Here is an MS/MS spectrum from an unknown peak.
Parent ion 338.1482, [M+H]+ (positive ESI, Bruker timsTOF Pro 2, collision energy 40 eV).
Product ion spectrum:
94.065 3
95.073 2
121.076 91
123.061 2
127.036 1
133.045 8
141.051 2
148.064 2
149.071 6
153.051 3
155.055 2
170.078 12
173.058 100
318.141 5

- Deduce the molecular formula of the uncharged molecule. C17H18F3N3O
- SMILES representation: Cc1cc(C(F)(F)F)ccc1CNC(=O)C1CCCc2[nH]ncc21
